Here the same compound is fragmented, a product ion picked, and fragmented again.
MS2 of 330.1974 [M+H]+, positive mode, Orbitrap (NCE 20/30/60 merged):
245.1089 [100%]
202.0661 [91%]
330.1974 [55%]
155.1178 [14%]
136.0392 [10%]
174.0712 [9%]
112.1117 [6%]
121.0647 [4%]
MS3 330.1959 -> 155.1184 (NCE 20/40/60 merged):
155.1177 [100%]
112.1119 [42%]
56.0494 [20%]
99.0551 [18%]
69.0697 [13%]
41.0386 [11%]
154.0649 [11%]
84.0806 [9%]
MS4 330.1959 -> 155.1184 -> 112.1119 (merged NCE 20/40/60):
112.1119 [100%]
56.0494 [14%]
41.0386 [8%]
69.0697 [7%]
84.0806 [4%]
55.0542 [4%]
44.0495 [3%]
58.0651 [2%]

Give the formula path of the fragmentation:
C19H25FN3O+ -(C11H10FN)-> C8H15N2O+ -(CHNO)-> C7H14N+
{"formula": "C19H24FN3O", "smiles": "c1(-c2ccc(F)cc2)cc(C(=O)NCCN2CCCCC2)n(C)c1", "name": "4-(4-FLUOROPHENYL)-1-METHYL-N-[2-(PIPERIDIN-1-YL)ETHYL]-1H-PYRROLE-2-CARBOXAMIDE"}
